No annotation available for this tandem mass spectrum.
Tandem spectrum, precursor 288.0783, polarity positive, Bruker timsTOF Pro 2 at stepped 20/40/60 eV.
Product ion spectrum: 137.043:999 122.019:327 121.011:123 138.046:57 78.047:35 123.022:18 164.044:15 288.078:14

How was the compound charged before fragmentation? [M+H]+. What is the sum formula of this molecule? C12H12F3N3S. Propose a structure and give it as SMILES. CSc1ccc(CNc2nc(C(F)(F)F)c[nH]2)cc1. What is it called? N-{[4-(methylsulfanyl)phenyl]methyl}-4-(trifluoromethyl)-1H-imidazol-2-amine.
